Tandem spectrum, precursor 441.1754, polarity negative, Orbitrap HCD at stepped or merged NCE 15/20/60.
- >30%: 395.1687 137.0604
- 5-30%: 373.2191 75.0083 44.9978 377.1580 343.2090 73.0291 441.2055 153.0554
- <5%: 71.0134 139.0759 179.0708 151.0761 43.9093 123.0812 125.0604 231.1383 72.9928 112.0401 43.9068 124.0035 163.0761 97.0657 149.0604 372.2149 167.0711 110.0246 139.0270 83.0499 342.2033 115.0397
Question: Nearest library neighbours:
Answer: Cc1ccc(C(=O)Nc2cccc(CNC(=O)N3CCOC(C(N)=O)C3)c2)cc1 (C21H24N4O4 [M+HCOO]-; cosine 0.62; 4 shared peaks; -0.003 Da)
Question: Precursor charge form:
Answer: [M+HCOO]-
Question: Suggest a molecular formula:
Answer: C20H28O8
